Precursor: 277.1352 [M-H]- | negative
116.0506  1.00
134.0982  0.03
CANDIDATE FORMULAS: C10H20ClFN6 (+1.0 ppm), C18H18N2O (+2.0 ppm), C8H16F2N8O (+3.5 ppm), C13H24FO3P (-8.0 ppm); 15 CHNOPSFCl formulas within 10 ppm
FORMULA: C18H18N2O
RDBE: 11
SMILES: Cc1cc(C)c(NC(=O)c2c[nH]c3ccccc23)c(C)c1
NAME: N-(2,4,6-trimethylphenyl)-1H-indole-3-carboxamide
INSTRUMENT: Bruker timsTOF Pro 2
COLLISION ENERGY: 60 eV
CCS: 172.7
